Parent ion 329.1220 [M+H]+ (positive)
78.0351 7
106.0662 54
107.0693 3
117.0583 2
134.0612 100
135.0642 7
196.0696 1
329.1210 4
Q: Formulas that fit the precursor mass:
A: C12H12N10O2 (+0.8 ppm), C17H14F2N4O (+3.5 ppm), C16H24O3S2 (-6.0 ppm), C12H21FO9 (-6.8 ppm); 59 CHNOPSFCl formulas within 10 ppm
Q: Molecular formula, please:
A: C17H14F2N4O
Q: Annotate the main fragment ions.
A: 134.0612 C8H8NO+
Q: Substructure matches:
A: amide; benzene ring; pyridine; pyrazole; aryl fluoride
Q: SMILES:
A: O=C(CCc1ccccn1)Nc1cc(-c2cccc(F)c2F)n[nH]1
Q: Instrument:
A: Bruker timsTOF Pro 2
Q: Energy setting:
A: stepped 20/40/60 eV
Q: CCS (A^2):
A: 179.1
